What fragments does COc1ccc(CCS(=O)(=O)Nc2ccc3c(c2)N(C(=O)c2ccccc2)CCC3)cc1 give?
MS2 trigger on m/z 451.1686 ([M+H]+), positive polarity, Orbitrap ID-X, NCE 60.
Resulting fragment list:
m/z          rel. int. %  annotation
======================================
252.126      2
251.118      6            C16H15N2O+
223.086      6            C14H11N2O+
211.086      7            C13H11N2O+
147.091      3            C9H11N2+
135.080      100          C9H11O+
120.057      10           C8H8O+
105.069      58           C8H9+
105.033      82           C7H5O+
103.054      13           C8H7+
95.049       12           C6H7O+
79.054       16           C6H7+
77.038       3            C6H5+
